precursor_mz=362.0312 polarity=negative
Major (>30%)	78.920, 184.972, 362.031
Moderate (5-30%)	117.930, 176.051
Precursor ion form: [M-H]-
What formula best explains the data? C16H15BrFN3O
Write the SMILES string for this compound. Brc1c(C2CC2)n[nH]c1C(=O)NC1CC1c1cccc(F)c1
Record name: 4-bromo-3-cyclopropyl-N-[2-(3-fluorophenyl)cyclopropyl]-1H-pyrazole-5-carboxamide
Instrument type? Bruker timsTOF Pro 2
Which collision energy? stepped 20/40/60 eV
Collision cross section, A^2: 183.1
